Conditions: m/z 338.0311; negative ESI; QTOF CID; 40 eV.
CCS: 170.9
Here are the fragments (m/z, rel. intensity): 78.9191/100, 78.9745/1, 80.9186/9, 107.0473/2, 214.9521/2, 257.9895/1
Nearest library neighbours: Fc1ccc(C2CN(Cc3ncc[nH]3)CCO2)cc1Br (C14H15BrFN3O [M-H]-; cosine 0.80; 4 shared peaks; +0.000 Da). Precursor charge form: [M-H]-. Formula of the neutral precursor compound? C14H15BrFN3O. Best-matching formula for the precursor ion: C14H14BrFN3O-. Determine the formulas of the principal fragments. 78.9191 Br-. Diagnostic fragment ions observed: 78.9191 = bromide. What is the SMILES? C(c1c[nH]cn1)N1CCOC(c2ccc(F)c(Br)c2)C1.
